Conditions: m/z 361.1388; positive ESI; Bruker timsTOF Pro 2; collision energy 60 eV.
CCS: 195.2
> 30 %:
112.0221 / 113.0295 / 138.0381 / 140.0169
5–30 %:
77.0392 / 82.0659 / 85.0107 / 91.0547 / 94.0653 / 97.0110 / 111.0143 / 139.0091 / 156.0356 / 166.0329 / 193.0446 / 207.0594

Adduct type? [M+H]+. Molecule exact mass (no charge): 360.1308. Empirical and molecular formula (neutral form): C19H21FN2O2S. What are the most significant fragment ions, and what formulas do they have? 156.0356 C6H8N2OS+; 140.0169 C6H6NOS+; 139.0091 C6H5NOS+; 113.0295 C5H7NS+; 112.0221 C5H6NS+; 111.0143 C5H5NS+; 97.0110 C5H5S+; 91.0547 C7H7+. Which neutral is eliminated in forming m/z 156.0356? C13H14FO. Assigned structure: Cc1nc(COc2ccc(F)cc2)sc1C(=O)NCC1(C2CC2)CC1.
